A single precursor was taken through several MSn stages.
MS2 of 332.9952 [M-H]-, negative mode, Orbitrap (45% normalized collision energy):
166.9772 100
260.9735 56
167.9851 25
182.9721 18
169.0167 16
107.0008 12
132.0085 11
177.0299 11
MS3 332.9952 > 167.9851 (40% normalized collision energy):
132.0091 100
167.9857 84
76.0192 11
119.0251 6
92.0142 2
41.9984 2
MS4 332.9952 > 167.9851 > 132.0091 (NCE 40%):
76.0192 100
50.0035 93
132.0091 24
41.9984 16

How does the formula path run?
C11H10ClN2O6S- -(C4H7NO4S)-> C7H3ClNO2- -(ClH)-> C7H2NO2-
Based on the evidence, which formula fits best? C11H11ClN2O6S. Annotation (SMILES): CN(CCC(=O)O)S(=O)(=O)c1cc2oc(=O)[nH]c2cc1Cl.
